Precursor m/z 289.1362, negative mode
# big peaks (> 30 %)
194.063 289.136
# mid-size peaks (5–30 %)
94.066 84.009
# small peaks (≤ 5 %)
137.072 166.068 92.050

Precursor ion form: [M-H]-. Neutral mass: 290.1431. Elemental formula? C16H19FN2O2. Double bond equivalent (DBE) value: 8. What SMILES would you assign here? N#CC1(C(=O)NC(CO)Cc2ccc(F)cc2)CCCC1. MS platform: Bruker timsTOF Pro 2. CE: 20 eV. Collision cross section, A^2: 168.7.
